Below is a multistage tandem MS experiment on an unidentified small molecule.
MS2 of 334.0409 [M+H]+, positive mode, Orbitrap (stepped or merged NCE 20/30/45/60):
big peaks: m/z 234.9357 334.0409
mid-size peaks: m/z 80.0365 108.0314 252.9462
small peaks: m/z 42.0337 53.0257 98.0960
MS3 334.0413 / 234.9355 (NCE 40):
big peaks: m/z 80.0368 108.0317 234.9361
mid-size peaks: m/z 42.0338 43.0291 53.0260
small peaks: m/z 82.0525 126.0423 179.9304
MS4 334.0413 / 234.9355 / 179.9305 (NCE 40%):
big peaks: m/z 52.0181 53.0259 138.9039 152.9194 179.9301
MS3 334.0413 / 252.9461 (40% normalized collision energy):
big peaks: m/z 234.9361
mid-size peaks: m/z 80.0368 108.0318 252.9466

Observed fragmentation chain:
C11H17IN3O+, minus C6H13N gives C5H4IN2O+, minus C2HNO gives C3H3IN+
FORMULA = C11H16IN3O
SMILES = O=C(c1nn(C)cc1I)N1CCCC(C)C1
